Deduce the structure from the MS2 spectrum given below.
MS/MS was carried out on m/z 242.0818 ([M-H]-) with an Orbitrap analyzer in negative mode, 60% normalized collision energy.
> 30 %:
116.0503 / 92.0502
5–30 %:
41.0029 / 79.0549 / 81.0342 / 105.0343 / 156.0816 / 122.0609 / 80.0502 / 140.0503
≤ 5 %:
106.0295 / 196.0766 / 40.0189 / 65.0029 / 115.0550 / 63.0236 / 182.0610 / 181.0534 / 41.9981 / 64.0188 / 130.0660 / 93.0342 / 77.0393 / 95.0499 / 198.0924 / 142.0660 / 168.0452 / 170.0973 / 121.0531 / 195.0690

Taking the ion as [M-H]-, the neutral mass is 242.0818 + 1.0073 = 243.0891 Da.
Accurate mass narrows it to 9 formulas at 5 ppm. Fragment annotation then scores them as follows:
C12H15F2NS -1.0 ppm, 76%
C9H14ClN5O +1.6 ppm, 93%
C14H13NO3 -1.9 ppm, 100%
C8H14N5O2P +2.3 ppm, 98%
C7H10FN7O2 +4.4 ppm, 97%
Tie-break: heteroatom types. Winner C14H13NO3 (-1.9 ppm, RDBE 9); runner-up C8H14N5O2P needs more element kinds.
Diagnostic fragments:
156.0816 C11H10N-, loss of C3H2O3
122.0609 C7H8NO-, loss of C7H4O2
116.0503 C8H6N-, loss of C6H6O3
106.0295 C6H4NO-, loss of C8H8O2
105.0343 C7H5O-, loss of C7H7NO2
92.0502 C6H6N-, loss of C8H6O3
79.0549 C6H7-, loss of C8H5NO3
The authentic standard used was 2,4-dimethyl-6-oxo-1-phenyl-1,6-dihydropyridine-3-carboxylic acid, C14H13NO3, SMILES Cc1cc(=O)n(-c2ccccc2)c(C)c1C(=O)O.
Isomers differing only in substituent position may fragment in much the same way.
